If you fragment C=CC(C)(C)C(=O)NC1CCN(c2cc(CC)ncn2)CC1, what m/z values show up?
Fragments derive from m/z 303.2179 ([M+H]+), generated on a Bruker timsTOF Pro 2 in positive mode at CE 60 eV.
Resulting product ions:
107.061|13; 108.069|31; 136.088|100; 148.088|14; 150.103|37; 190.134|25; 205.145|22
